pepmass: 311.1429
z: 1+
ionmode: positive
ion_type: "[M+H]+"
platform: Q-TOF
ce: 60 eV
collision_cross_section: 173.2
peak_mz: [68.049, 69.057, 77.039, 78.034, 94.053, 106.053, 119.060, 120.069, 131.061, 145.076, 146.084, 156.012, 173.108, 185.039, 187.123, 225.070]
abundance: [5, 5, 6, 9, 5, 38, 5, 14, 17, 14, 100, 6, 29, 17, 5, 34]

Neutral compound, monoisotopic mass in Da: 310.1351
Formula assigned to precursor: C15H23N2O3S+
Major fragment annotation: 225.070 C10H13N2O2S+; 173.108 C11H13N2+; 146.084 C9H10N2+; 145.076 C9H9N2+; 131.061 C8H7N2+; 120.069 C7H8N2+; 106.053 C6H6N2+; 78.034 C5H4N+
Which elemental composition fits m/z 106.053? C6H6N2+
Which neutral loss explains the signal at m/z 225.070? C5H10O
Anyone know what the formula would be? C15H22N2O3S
Total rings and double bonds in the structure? 6
Groups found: aniline nitrogen; pyridine; pyrrolidine
What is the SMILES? CS(=O)(=O)c1ccc(N2CCCC2C2CCCOC2)nc1
